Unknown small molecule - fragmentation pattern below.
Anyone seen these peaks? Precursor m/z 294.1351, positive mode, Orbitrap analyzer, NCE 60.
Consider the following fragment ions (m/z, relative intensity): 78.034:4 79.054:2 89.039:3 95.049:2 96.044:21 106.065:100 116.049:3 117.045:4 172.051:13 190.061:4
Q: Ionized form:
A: [M+H]+
Q: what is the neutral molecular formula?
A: C16H15N5O
Q: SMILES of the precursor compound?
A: CC(NC(=O)c1cnn(-c2ccccc2)n1)c1ccccn1
